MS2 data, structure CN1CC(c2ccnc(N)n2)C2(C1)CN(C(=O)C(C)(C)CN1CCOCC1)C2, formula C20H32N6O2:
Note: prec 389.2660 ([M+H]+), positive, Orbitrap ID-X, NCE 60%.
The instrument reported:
large [over 30%]: 100.075. medium [5 to 30%]: 56.049, 70.065, 98.060. small [up to 5%]: 72.080, 160.087.
